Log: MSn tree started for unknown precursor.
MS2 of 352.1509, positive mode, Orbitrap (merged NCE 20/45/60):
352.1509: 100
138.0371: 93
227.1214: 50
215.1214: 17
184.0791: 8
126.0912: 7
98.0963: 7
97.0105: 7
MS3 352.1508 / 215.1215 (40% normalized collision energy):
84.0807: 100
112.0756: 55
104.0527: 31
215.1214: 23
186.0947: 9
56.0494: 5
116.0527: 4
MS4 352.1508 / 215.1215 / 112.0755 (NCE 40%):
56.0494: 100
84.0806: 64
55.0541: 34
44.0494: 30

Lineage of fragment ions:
C17H26N3OS2+, minus C7H7NS gives C10H19N2OS+, minus C4H9NS gives C6H10NO+
Q: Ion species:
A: [M+H]+
Q: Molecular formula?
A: C17H25N3OS2
Q: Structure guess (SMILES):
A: O=C(C1CCCN(Cc2nc3c(s2)CCC3)C1)N1CCSCC1
